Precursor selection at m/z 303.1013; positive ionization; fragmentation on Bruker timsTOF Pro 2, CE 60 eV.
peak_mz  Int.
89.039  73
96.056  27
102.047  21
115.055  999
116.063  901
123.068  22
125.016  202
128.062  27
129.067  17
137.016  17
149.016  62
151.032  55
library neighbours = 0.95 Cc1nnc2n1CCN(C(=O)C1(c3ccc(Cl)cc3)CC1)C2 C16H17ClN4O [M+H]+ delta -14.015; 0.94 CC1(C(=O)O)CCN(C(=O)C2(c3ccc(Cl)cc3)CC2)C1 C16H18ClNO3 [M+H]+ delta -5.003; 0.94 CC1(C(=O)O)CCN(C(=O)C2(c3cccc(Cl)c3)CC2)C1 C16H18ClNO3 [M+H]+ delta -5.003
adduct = [M+H]+
candidate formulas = C18H16F2S (-0.2 ppm), C15H15ClN4O (+1.9 ppm), C11H20ClFO6 (+2.6 ppm), C13H19FN2OS2 (+5.8 ppm); 59 CHNOPSFCl formulas within 10 ppm
formula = C15H15ClN4O
precursor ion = C15H16ClN4O+
fragments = 151.032 C9H8Cl+; 149.016 C9H6Cl+; 125.016 C7H6Cl+; 116.063 C9H8+; 115.055 C9H7+; 89.039 C7H5+
smiles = O=C(N1CCn2ncnc2C1)C1(c2cccc(Cl)c2)CC1
